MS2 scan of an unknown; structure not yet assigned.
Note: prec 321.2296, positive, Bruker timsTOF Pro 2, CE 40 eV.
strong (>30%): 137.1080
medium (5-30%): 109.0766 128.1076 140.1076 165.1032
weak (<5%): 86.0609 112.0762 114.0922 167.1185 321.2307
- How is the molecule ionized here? [M+H]+
- what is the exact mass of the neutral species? 320.2212
- Identify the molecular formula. C17H28N4O2
- Chemical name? N-[(4-cyclopropylmorpholin-2-yl)methyl]-2-(1-ethyl-3,5-dimethyl-1H-pyrazol-4-yl)acetamide
- Give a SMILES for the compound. CCn1nc(C)c(CC(=O)NCC2CN(C3CC3)CCO2)c1C
